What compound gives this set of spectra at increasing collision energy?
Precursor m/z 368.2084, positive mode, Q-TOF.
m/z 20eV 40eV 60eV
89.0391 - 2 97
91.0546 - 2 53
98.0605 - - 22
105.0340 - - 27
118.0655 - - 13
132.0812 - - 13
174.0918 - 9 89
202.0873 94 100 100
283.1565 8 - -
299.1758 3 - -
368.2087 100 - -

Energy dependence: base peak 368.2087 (C20H26N5O2+) at low CE -> 202.0873 (C12H12NO2+) at high CE.
Give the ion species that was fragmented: [M+H]+. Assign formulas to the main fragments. 202.0873 C12H12NO2+; 174.0918 C11H12NO+; 132.0812 C9H10N+; 118.0655 C8H8N+; 105.0340 C7H5O+; 98.0605 C5H8NO+; 91.0546 C7H7+; 89.0391 C7H5+. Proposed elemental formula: C20H25N5O2. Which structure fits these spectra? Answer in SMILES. O=C1CCCN1Cc1ccc(C(=O)N2CCC(Cn3cncn3)CC2)cc1.
